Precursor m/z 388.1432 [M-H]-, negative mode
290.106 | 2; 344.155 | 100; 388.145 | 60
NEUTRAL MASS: 389.1506
FORMULA: C20H24ClN3O3
FRAGMENTS: 344.155 C19H23ClN3O-
GROUPS: carboxylic acid, tertiary amine, benzene ring, piperidine, aryl chloride
SMILES: C1CCC1c1noc(CC2CCN(Cc3ccc(C(=O)O)c(Cl)c3)CC2)n1
INSTRUMENT: Bruker timsTOF Pro 2
COLLISION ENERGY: 20 eV
CCS: 216.4
